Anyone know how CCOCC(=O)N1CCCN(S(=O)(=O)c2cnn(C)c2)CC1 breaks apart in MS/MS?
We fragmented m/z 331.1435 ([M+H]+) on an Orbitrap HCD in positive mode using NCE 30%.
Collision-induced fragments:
strong (>30%): 112.0995 [C6H12N2+] 257.1067 [C10H17N4O2S+]
medium (5-30%): 59.0491 [C3H7O+] 95.0603 [C5H7N2+] 98.0838 [C5H10N2+] 113.1072 [C6H13N2+] 140.0944 [C7H12N2O+] 163.0536 [C5H11N2O2S+] 214.0648 [C8H12N3O2S+] 221.0957 [C8H17N2O3S+] 245.1069 [C9H17N4O2S+] 285.1018 [C11H17N4O3S+] 331.1434 [C13H23N4O4S+]
weak (<5%): 58.0651 [C3H8N+] 83.0603 [C4H7N2+] 111.0916 [C6H11N2+] 145.0069 [C4H5N2O2S+] 202.0646 [C7H12N3O2S+] 243.0913 [C9H15N4O2S+] 303.1124 [C11H19N4O4S+]
